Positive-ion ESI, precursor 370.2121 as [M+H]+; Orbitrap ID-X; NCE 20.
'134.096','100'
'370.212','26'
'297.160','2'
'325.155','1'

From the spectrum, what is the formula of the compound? C21H27N3O3. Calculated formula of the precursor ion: C21H28N3O3+. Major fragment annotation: 134.096 C9H12N+. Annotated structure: Cc1occc1C(=O)NC1CCN(C(=O)C(c2ccccc2)N(C)C)CC1.
